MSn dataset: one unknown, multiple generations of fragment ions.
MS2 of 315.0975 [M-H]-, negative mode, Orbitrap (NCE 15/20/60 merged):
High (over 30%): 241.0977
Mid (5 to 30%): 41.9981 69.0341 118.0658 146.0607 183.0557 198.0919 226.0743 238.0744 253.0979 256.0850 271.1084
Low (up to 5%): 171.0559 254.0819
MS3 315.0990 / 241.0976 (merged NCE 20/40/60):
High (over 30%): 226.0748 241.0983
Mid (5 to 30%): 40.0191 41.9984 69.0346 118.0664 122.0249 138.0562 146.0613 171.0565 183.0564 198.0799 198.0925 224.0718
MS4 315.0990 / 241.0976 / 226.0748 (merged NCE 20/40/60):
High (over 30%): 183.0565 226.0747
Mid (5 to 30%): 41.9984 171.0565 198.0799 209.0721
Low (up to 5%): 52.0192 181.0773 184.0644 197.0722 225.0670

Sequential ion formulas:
C16H15N2O5-, minus C2H2O3 gives C14H13N2O2-, minus CH3 gives C13H10N2O2-
- Which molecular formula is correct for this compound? C16H16N2O5
- Proposed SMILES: CC(NC(=O)c1noc2c1COCC2)(C(=O)O)c1ccccc1
